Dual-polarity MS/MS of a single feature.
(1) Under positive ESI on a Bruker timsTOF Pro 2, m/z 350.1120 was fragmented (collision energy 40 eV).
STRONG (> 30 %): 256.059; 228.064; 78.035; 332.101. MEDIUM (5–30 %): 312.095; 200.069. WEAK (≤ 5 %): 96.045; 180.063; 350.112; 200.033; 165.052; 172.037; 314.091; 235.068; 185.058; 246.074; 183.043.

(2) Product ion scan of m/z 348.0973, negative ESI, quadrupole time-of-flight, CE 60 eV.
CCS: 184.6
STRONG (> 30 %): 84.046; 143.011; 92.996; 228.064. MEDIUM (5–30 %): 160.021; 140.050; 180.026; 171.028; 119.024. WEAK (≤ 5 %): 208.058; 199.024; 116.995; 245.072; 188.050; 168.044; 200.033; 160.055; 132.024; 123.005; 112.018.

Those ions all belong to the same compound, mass 349.1047 from 350.1120 as [M+H]+; 349.1046 from 348.0973 as [M-H]-.
- Formula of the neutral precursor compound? C17H14F3N3O2
- Peak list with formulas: from the [M-H]- precursor, 228.064 C11H9F3NO-, 143.011 C7H2F3-, 140.050 C10H6N-, 119.024 C6H3N2O-, 84.046 C4H6NO-
- Structure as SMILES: O=C(Nc1ccccn1)c1cc(N2CCCC2=O)cc(C(F)(F)F)c1
- Compound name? 3-(2-oxopyrrolidin-1-yl)-N-(pyridin-2-yl)-5-(trifluoromethyl)benzamide
